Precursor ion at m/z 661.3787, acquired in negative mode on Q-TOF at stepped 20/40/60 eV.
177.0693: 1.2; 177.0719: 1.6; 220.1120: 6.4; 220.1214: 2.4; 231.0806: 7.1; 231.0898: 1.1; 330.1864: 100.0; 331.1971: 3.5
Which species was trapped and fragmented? [2M-H]-. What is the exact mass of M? 331.1930. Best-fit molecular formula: C15H29N3O3S. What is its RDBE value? 3. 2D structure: CC1CCCN(S(=O)(=O)NCCNC(=O)CC2CCCC2)C1.
